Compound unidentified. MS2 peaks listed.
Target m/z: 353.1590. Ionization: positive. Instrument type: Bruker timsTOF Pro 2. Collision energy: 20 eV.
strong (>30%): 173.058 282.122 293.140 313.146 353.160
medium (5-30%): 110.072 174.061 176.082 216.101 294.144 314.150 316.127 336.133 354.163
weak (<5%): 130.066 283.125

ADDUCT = [M+H]+
FORMULA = C17H19F3N4O
SMILES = Cc1cc(C(F)(F)F)ccc1CNC1CCN(c2cnn(C)c2)C1=O
